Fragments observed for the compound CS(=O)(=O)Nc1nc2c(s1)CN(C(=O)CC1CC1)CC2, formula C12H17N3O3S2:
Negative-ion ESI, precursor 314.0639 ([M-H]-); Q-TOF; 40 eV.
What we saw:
STRONG (>30%): 125.018 [C5H5N2S-] 202.996 [C6H7N2O2S2-]. MEDIUM (5-30%): 235.079 [C11H13N3OS-] 152.029 [C6H6N3S-] 153.036 151.020 136.010 [C6H4N2S-] 118.042.
